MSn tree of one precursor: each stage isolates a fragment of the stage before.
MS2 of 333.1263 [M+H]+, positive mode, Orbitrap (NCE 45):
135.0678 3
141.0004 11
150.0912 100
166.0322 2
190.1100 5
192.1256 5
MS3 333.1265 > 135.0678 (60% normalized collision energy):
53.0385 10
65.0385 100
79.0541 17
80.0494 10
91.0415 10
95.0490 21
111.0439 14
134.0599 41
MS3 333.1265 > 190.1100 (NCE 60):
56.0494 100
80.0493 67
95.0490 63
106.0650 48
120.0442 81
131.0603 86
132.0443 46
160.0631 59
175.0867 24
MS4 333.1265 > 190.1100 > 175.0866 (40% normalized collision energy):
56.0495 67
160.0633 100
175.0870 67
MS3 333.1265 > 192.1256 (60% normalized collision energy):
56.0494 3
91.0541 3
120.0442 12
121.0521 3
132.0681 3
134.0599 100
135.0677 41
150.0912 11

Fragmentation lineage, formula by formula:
C17H21N2O3S+ -(C9H12NO2S)-> C8H9NO+
C17H21N2O3S+ -(C6H7O2S)-> C11H14N2O+ -(CH3)-> C10H11N2O+
C17H21N2O3S+ -(C6H5O2S)-> C11H16N2O+
Formula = C17H20N2O3S
Smiles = COc1ccccc1N1CCN(Cc2ccsc2C(=O)O)CC1
